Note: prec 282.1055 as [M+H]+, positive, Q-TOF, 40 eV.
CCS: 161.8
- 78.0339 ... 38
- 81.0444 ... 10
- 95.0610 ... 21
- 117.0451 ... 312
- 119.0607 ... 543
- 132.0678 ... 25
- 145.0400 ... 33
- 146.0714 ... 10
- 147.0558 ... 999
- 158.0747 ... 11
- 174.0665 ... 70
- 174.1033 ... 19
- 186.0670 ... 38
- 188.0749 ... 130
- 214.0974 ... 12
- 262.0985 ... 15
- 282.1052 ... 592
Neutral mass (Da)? 281.0976
Possible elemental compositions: C8H16F5N3S (-1.0 ppm), C13H13F2N3O2 (+2.3 ppm), C10H20ClN3O2S (+6.2 ppm); 22 CHNOPSFCl formulas within 10 ppm
What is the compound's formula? C13H13F2N3O2
Assigned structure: O=C(c1ccc2nccn2c1)N1CCOC(C(F)F)C1
